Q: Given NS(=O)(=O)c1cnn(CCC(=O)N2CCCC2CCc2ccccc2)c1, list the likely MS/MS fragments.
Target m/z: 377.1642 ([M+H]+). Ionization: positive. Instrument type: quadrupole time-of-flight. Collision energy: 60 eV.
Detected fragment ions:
70.065 4% / 79.054 2% / 81.071 4% / 84.045 3% / 91.055 100% / 105.071 4% / 114.997 4% / 115.055 7% / 117.071 44% / 129.070 5% / 130.993 2% / 131.086 7% / 174.128 5% / 176.144 10%
